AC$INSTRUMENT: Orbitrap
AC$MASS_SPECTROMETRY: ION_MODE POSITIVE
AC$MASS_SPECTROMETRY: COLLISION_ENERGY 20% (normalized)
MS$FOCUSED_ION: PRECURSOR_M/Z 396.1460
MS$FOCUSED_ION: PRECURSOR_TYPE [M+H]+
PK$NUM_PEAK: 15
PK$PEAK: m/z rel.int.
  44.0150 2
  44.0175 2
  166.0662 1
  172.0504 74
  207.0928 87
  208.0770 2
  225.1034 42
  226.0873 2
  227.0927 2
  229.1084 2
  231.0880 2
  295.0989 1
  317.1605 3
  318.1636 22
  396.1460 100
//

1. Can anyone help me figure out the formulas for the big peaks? 225.1034 C11H14FN2O2+, 207.0928 C11H12FN2O+, 172.0504 C9H6N3O+
2. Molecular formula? C20H18FN5O3
3. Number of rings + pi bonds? 14
4. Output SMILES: COc1ccc(C2=NOC(CNC(=O)c3cn[nH]c3-c3ccncc3)C2)cc1F
